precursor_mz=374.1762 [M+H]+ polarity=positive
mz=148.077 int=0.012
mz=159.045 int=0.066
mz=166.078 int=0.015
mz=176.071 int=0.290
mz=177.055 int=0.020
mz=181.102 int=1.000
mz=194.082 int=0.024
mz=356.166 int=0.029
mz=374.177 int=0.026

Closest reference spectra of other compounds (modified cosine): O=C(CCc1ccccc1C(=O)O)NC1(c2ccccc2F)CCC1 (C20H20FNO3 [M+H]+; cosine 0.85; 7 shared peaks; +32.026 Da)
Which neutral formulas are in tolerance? C24H23NO3 (+3.0 ppm), C15H28N5O2PS (-3.2 ppm), C19H24ClN5O (+5.3 ppm), C15H26F3NO6 (-6.2 ppm), C14H27N7OS2 (-7.8 ppm); 71 CHNOPSFCl formulas within 10 ppm
Formula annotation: C24H23NO3
Fragment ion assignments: 181.102 C14H13+; 176.071 C10H10NO2+; 159.045 C10H7O2+
Translate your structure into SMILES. O=C(CCc1ccccc1C(=O)O)NC(Cc1ccccc1)c1ccccc1
Instrument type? Bruker timsTOF Pro 2
CE: 20 eV
Collision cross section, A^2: 190.4
